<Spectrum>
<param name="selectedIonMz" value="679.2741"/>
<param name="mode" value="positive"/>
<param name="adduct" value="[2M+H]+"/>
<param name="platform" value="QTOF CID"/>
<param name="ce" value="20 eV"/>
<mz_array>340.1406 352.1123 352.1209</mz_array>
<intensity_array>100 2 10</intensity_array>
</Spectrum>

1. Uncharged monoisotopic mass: 339.1331
2. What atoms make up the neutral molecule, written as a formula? C17H17N5O3
3. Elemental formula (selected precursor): C34H35N10O6+
4. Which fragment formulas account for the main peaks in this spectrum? 340.1406 C17H18N5O3+
